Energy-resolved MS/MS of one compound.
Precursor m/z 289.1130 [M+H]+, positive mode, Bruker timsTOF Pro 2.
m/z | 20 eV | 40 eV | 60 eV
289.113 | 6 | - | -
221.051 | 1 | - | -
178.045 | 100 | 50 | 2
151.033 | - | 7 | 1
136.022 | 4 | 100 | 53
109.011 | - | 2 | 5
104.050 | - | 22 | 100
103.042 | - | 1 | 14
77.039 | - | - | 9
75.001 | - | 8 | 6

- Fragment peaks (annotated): 178.045 C8H8N3S+
- Predicted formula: C14H16N4OS
- Propose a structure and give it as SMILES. CC(NC(=O)Nc1nc(-c2ccccc2)ns1)C1CC1
